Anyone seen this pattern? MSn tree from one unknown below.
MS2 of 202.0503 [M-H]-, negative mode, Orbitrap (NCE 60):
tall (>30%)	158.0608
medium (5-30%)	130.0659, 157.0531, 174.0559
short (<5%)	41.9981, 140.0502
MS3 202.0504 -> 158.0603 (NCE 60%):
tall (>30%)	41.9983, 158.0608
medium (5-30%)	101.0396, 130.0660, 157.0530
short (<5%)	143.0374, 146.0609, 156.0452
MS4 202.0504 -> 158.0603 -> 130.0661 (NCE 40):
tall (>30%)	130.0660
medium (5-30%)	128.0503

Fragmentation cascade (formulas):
C11H8NO3- -(CO2)-> C10H8NO- -(CO)-> C9H8N-
{"formula": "C11H9NO3", "smiles": "c1ccc2c(C)c(C(=O)O)[nH]c(=O)c2c1"}
